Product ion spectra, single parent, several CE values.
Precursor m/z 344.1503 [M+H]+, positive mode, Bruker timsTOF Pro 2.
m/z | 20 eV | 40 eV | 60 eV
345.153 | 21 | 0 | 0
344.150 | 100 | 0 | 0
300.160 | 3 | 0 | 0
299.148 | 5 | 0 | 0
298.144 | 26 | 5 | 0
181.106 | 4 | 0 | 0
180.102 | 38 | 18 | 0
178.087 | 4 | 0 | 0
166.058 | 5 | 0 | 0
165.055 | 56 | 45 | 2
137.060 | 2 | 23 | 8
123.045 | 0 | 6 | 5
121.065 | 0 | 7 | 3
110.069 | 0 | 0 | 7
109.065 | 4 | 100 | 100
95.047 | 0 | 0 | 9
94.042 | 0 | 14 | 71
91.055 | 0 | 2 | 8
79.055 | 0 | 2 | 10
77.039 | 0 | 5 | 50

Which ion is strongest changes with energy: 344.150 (C19H22NO5+) at the low end, 109.065 (C7H9O+) at the high end.
1. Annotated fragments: 298.144 C18H20NO3+, 180.102 C10H14NO2+, 165.055 C9H9O3+, 137.060 C8H9O2+, 109.065 C7H9O+, 94.042 C6H6O+, 79.055 C6H7+, 77.039 C6H5+
2. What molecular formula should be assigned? C19H21NO5
3. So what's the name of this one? 2-{[(2,3-dihydro-1,4-benzodioxin-2-yl)methyl](methyl)amino}-2-(3-methoxyphenyl)acetic acid
4. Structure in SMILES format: COc1cccc(C(C(=O)O)N(C)CC2COc3ccccc3O2)c1
